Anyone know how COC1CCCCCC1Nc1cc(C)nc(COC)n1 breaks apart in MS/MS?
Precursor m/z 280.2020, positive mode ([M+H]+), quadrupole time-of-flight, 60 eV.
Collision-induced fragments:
mass|Relative intensity %
67.054|60
77.039|71
81.045|73
91.055|56
93.045|41
95.060|68
95.086|40
105.045|58
106.065|65
107.060|40
122.072|100
134.094|96
